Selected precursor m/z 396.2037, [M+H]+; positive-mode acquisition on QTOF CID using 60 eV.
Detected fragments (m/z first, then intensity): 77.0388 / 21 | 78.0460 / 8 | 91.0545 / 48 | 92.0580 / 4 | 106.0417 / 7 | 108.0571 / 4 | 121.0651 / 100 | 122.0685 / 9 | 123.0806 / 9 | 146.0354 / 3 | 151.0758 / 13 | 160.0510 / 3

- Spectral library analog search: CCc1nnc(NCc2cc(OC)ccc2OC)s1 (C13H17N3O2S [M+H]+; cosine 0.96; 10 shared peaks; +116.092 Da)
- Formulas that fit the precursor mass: C15H30ClF4N3O2 (+0.4 ppm), C21H25N5O3 (+1.7 ppm), C15H26N9O2P (+4.3 ppm), C18H29N5O3S (-6.8 ppm), C26H25N3O (-8.4 ppm); 63 CHNOPSFCl formulas within 10 ppm
- Anyone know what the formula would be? C21H25N5O3
- Fragmentation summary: 151.0758 C9H11O2+, 123.0806 C8H11O+, 121.0651 C8H9O+, 91.0545 C7H7+, 77.0388 C6H5+
- Anyone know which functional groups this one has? amide; methoxy; secondary amine; benzene ring; pyridine; pyrazole
- Assigned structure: c1cc(OC)cc(OC)c1Cn1ncc2cc(C(=O)N3CCCNCC3)cnc21
